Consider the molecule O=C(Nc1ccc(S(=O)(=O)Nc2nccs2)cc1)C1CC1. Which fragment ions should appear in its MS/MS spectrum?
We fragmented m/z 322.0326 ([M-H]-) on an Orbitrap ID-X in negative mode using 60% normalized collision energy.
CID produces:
> 30 %:
160.0758
5–30 %:
97.9937,92.0499,224.0377
≤ 5 %:
176.0709,65.0139
